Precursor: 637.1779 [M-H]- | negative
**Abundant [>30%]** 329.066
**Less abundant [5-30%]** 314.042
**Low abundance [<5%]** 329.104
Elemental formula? C29H34O16
Assign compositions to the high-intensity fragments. 329.066 C17H13O7-, 314.042 C16H10O7-
Title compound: Ombuoside
Elucidated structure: COc1cc(O)c2c(=O)c(OC3OC(COC4OC(C)C(O)C(O)C4O)C(O)C(O)C3O)c(-c3ccc(OC)c(O)c3)oc2c1
Source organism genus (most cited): Gynostemma
Instrument: Orbitrap ID-X
CE: NCE 30
